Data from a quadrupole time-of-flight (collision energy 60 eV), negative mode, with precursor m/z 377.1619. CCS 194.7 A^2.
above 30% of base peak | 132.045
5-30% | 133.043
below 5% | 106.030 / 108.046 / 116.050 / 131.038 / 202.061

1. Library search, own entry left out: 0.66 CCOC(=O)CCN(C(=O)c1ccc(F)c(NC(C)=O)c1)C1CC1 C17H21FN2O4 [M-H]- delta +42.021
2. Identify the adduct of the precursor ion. [M-H]-
3. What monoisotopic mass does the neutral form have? 378.1692
4. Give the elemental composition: C21H22N4O3
5. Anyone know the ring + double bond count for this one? 13
6. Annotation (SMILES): Cc1cc(C(=O)NCCN2C(=O)Cc3ccccc32)c2c(C(C)C)noc2n1
